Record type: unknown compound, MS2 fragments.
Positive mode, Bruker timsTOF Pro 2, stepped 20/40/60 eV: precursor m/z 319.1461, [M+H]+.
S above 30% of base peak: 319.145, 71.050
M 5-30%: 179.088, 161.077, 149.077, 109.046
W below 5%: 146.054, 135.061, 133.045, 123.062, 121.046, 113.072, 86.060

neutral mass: 318.1380
precursor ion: C17H20FN2O3+
fragments: 179.088 C11H12FO+, 161.077 C11H10F+, 149.077 C10H10F+, 109.046 C7H6F+, 71.050 C4H7O+
diagnostic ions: 109.046 = fluorobenzyl
formula: C17H19FN2O3
rdbe: 9
groups: benzene ring; aryl fluoride
smiles: O1CCC(c2cccc(F)c2)(c2nc(C3CCCO3)no2)CC1
